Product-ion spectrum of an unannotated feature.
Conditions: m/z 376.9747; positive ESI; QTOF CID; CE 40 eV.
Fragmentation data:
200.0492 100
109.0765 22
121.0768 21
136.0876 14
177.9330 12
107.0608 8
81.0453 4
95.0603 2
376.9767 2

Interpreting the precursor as [M+H]+ gives M = 376.9747 - 1.0073, i.e. 375.9674 Da.
The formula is C11H13BrN4O2S2 (+2.9 ppm, RDBE 7).
Observed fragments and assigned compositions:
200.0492 C7H10N3O2S+, loss of C4H4BrNS
177.9330 C4H5BrNS+, loss of C7H9N3O2S
136.0876 C7H10N3+, loss of C4H4BrNO2S2
121.0768 C7H9N2+, loss of C4H5BrN2O2S2
109.0765 C6H9N2+, loss of C5H5BrN2O2S2
Confirmed: C1Cn2ccnc2CC1NS(=O)(=O)c1nc(C)c(Br)s1 (C11H13BrN4O2S2).
